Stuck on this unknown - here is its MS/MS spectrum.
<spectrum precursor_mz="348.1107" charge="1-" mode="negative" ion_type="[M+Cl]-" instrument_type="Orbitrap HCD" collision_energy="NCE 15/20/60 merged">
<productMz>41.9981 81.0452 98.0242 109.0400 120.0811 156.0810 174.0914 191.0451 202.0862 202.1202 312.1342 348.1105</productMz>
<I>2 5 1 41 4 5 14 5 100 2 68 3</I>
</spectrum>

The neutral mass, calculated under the [M+Cl]- assumption, is 348.1107 - 34.9694 = 313.1413 Da.
Mass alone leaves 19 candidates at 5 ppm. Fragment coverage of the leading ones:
C11H20N7O2P -1.0 ppm, 99%
C12H20ClN7O -1.6 ppm, 97%
C17H19N3O3 -4.3 ppm, 99%
Tie-break: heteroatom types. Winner C17H19N3O3 (-4.3 ppm, RDBE 10); runner-up C11H20N7O2P needs more element kinds.
Peak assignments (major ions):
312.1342 C17H18N3O3-, loss of hydrogen chloride (ClH)
202.0862 C12H12NO2-, loss of C5H7ClN2O
191.0451 C9H7N2O3-, loss of C8H12ClN
174.0914 C11H12NO-, loss of C6H7ClN2O2
156.0810 C11H10N-, loss of C6H9ClN2O3
109.0400 C5H5N2O-, loss of C12H14ClNO2
81.0452 C4H5N2-, loss of C13H14ClNO3
Substructures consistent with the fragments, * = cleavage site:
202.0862 *C(=O)CCC(=O)Nc1ccc(C)cc1C
191.0451 *C(=O)CCC(=O)NN=Cc1ccco1
174.0914 *CCC(=O)Nc1ccc(C)cc1C
109.0400 *NN=Cc1ccco1
Best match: c1(NC(=O)CCC(=O)NN=Cc2ccco2)ccc(C)cc1C [C17H19N3O3]
